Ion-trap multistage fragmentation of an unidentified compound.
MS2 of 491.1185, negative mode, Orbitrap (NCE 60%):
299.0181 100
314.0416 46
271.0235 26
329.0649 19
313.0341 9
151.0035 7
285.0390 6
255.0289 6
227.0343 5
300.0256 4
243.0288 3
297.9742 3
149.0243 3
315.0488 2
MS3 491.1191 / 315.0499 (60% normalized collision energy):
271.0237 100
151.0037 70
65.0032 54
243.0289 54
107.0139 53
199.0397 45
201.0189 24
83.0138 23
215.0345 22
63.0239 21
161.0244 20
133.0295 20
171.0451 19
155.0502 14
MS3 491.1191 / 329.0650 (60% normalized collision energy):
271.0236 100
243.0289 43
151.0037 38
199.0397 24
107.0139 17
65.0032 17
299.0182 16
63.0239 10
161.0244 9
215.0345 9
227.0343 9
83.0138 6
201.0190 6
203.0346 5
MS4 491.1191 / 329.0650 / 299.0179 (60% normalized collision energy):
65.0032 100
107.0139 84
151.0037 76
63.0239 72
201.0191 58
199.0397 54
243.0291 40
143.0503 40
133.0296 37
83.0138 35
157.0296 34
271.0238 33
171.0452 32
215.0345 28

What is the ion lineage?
C23H23O12-, minus C7H12O5 gives C16H11O7-
C23H23O12-, minus C6H10O5 gives C17H13O7-, minus C2H6 gives C15H7O7-
- Determine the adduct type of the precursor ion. [M-H]-
- Elemental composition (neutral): C23H24O12
- What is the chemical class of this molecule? Phenylpropanoids and polyketides > Flavonoids > Flavonoid glycosides
- Which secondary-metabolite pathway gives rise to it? Shikimates and Phenylpropanoids; Flavonoids
- SMILES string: COc1cc(-c2cc(=O)c3c(OC4OC(CO)C(O)C(O)C4O)cc(O)cc3o2)cc(OC)c1O
- Exam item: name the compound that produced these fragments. Tricin 5-glucoside
- Reported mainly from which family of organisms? Poaceae
